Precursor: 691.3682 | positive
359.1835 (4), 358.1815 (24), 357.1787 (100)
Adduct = [2M+Na]+
Formula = C18H26N2O4
Instrument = Bruker timsTOF Pro 2
Collision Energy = 20/40/60 eV combined
Ccs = 259.0
